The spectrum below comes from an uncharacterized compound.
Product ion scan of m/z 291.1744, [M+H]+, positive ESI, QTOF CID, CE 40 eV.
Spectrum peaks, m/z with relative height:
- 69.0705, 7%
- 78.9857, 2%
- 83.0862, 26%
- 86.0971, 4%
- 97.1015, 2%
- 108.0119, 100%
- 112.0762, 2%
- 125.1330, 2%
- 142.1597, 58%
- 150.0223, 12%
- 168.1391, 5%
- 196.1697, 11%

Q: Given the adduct [M+H]+, what is the neutral mass? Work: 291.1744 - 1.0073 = 290.1671 Da.
The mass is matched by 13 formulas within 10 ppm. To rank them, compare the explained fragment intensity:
C13H26N2O3S +2.4 ppm, 94%
C11H20F2N6O +1.6 ppm, 89%
C14H19FN6 +5.5 ppm, 43%
The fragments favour C13H26N2O3S (+2.4 ppm; RDBE 2).
Fragment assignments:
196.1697 C12H22NO+, loss of CH5NO2S
168.1391 C10H18NO+, loss of C3H9NO2S
150.0223 C4H8NO3S+, loss of C9H19N
142.1597 C9H20N+, loss of C4H7NO3S
108.0119 C2H6NO2S+, loss of C11H21NO
83.0862 C6H11+, loss of C7H16N2O3S
69.0705 C5H9+, loss of C8H18N2O3S
The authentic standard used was N-{3-[2-(2,2-dimethylpropyl)pyrrolidin-1-yl]-3-oxopropyl}methanesulfonamide, C13H26N2O3S, SMILES CC(C)(C)CC1CCCN1C(=O)CCNS(C)(=O)=O.
